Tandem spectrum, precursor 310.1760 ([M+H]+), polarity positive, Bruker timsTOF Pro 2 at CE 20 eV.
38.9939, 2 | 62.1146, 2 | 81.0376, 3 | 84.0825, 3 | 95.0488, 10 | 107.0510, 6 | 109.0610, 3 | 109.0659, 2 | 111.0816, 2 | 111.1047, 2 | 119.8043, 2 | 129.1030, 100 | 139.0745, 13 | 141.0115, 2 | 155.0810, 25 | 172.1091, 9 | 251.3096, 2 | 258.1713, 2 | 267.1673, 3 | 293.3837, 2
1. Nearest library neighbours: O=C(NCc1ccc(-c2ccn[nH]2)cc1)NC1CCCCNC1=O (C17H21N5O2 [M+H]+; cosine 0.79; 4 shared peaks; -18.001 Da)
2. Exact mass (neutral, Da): 309.1689
3. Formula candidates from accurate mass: C15H23N3O4 (-0.4 ppm), C16H19N7 (-4.8 ppm), C14H28ClNO4 (-6.3 ppm); 21 CHNOPSFCl formulas within 10 ppm
4. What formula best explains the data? C15H23N3O4
5. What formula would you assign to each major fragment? 172.1091 C7H14N3O2+; 155.0810 C7H11N2O2+; 139.0745 C8H11O2+; 129.1030 C6H13N2O+; 95.0488 C6H7O+
6. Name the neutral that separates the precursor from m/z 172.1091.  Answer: C8H10O2
7. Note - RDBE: 6
8. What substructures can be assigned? lactam, methoxy, urea, furan
9. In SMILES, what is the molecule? COCCC(NC(=O)NC1CCCCNC1=O)c1ccco1
